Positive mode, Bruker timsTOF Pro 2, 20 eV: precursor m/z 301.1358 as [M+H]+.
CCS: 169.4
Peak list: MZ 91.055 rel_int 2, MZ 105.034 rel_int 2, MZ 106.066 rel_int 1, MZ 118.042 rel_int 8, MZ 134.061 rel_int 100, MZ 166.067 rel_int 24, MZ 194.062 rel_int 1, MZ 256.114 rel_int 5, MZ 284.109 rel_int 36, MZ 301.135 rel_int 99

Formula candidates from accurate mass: C7H18F2N8OS (-2.4 ppm), C17H17FN2O2 (+3.7 ppm), C9H21FN4O4S (+5.9 ppm), C14H21FN2O2S (-7.5 ppm); 39 CHNOPSFCl formulas within 10 ppm
Best-fit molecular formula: C17H17FN2O2
Peak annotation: 284.109 C17H15FNO2+, 166.067 C9H9FNO+, 134.061 C8H8NO+
Name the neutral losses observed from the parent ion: H3N (ammonia) to 284.109
Library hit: 1-[4-(7-fluoro-2-methyl-3,4-dihydro-2H-1,4-benzoxazine-4-carbonyl)phenyl]methanamine
What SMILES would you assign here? CC1CN(C(=O)c2ccc(CN)cc2)c2ccc(F)cc2O1
